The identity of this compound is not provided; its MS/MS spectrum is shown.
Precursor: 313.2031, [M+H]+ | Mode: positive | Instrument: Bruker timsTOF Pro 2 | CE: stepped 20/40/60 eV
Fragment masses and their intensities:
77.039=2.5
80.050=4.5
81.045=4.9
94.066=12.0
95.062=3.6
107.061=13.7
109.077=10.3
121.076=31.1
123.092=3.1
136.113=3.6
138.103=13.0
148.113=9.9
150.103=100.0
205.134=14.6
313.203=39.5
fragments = 205.134 C12H17N2O+; 150.103 C8H12N3+; 148.113 C10H14N+; 138.103 C7H12N3+; 121.076 C7H9N2+; 109.077 C6H9N2+; 107.061 C6H7N2+; 94.066 C6H8N+
formula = C18H24N4O
groups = amide; tertiary amine; benzene ring; pyrazole
smiles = Cc1cc(C)c(NC(=O)CN2Cc3c[nH]nc3C(C)C2)c(C)c1
name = 2-{7-methyl-2H,4H,5H,6H,7H-pyrazolo[4,3-c]pyridin-5-yl}-N-(2,4,6-trimethylphenyl)acetamide
